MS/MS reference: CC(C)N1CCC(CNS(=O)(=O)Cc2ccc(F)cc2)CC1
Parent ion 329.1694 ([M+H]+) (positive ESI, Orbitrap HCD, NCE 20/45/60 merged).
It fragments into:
0-5% | 70.0647 [C4H8N+]	122.0232	138.1272 [C9H16N+]	191.0811
5-30% | 96.0803 [C6H10N+]	98.0960 [C6H12N+]	124.1116 [C8H14N+]	140.1429 [C9H18N+]	141.1382 [C8H17N2+]	150.0545
30-100% | 109.0443 [C7H6F+]	329.1692 [C16H26FN2O2S+]
